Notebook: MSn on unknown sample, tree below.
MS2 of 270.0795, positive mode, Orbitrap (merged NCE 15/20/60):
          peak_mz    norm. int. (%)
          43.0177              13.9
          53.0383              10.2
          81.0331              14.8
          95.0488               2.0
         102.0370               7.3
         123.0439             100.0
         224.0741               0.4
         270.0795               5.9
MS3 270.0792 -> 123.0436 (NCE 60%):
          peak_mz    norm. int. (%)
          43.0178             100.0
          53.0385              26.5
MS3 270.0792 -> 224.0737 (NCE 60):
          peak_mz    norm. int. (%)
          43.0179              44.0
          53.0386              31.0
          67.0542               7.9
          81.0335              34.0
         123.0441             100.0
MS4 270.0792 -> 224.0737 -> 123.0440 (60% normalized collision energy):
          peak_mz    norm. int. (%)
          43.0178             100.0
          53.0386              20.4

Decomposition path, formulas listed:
C12H16NO4S+ -(C5H9NO2S)-> C7H7O2+
C12H16NO4S+ -(CH2O2)-> C11H14NO2S+ -(C4H7NS)-> C7H7O2+
{"adduct": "[M+H]+", "formula": "C12H15NO4S", "smiles": "c1c(C)oc(C)c1C(=O)NC1(C(=O)O)CCSC1"}
